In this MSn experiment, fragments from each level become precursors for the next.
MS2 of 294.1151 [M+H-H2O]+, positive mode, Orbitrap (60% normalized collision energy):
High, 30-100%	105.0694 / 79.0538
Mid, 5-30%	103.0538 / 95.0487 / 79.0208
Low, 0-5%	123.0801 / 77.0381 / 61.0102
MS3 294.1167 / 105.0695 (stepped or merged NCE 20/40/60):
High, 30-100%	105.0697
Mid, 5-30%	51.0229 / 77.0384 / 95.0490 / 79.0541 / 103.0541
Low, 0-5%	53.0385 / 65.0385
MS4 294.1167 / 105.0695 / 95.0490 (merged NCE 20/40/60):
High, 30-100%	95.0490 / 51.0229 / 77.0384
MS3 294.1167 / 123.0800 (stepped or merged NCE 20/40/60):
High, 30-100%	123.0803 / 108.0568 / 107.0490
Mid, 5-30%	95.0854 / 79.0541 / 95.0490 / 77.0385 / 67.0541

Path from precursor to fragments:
C15H20NO3S+, minus C7H11NO3S gives C8H9+
Molecular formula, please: C15H21NO4S
What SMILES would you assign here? Cc1ccc(C)c(S(=O)(=O)N2CCCC2CCC(=O)O)c1
